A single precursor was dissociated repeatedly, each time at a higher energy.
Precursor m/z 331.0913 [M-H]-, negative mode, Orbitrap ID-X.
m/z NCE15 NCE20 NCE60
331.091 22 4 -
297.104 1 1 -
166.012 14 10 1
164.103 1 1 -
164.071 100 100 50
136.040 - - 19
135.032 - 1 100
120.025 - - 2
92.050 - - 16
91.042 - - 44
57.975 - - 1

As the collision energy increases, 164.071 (C9H10NO2-) gives way to 135.032 (C7H5NO2-) as the dominant ion.
- Annotate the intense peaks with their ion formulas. 166.012 C8H5FNS-, 164.071 C9H10NO2-, 136.040 C7H6NO2-, 135.032 C7H5NO2-, 92.050 C6H6N-, 91.042 C6H5N-
- Formula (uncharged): C17H17FN2O2S
- Deduced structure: CCOC(=O)c1ccc(NC(=S)NCc2ccc(F)cc2)cc1
